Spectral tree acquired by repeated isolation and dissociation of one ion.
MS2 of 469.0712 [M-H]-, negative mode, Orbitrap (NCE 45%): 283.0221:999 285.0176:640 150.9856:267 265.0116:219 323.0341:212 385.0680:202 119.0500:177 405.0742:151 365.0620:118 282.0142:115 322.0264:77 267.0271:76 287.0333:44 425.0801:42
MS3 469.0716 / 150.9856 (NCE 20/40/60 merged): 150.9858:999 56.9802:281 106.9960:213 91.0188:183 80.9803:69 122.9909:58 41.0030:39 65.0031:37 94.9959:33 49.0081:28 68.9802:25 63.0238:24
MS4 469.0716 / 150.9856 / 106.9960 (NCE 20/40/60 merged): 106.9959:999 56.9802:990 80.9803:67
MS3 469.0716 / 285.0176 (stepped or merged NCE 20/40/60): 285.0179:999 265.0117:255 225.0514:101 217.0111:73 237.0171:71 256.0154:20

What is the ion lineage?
C25H16F3O4S-, minus C6H10F2O4 gives C19H6FS-
- Give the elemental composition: C25H17F3O4S
- Inferred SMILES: CC(F)(F)c1cc(F)ccc1-c1sc2cc(O)ccc2c1Oc1ccc(C=CC(=O)O)cc1
